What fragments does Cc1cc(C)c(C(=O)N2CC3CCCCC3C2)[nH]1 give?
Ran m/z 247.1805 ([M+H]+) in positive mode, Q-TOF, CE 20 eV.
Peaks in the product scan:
strong (>30%): 247.181 152.108 126.128
medium (5-30%): 122.060 109.101
weak (<5%): 95.086
